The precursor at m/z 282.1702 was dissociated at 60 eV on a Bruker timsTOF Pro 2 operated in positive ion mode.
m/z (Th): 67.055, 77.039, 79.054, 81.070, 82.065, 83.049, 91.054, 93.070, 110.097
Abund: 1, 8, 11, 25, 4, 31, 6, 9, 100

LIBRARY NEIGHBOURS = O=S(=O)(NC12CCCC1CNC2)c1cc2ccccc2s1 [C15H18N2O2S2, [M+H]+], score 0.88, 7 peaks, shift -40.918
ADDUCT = [M+H]+
NEUTRAL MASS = 281.1627
CANDIDATE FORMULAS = C15H23NO4 (+0.8 ppm), C13H25F2NOS (+1.5 ppm), C8H23N7O2S (-1.7 ppm), C9H24N5O3P (+4.4 ppm), C13H20FN5O (-8.1 ppm); 12 CHNOPSFCl formulas within 10 ppm
FORMULA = C15H23NO4
SMILES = O=C(O)C1C2CCCC2CN1C(=O)CCC1CCOC1
